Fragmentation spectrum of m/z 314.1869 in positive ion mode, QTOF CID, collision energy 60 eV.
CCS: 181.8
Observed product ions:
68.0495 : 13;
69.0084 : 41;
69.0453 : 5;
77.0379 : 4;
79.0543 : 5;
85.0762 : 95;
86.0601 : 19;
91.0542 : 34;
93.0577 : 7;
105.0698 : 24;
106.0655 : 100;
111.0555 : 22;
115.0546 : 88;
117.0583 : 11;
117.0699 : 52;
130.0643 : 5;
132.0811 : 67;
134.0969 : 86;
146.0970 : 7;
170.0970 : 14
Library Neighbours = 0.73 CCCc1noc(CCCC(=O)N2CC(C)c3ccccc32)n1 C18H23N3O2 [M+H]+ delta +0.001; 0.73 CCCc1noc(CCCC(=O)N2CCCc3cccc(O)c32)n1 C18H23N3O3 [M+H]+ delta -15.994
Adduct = [M+H]+
Formula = C18H23N3O2
Fragments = 115.0546 C9H7+; 106.0655 C7H8N+; 85.0762 C4H9N2+
Diagnostic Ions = 91.0542 = benzyl/tropylium
Name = N-(2,3-dihydro-1H-inden-5-yl)-4-(3-propyl-1,2,4-oxadiazol-5-yl)butanamide
Smiles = c1c(NC(=O)CCCc2nc(CCC)no2)ccc2c1CCC2
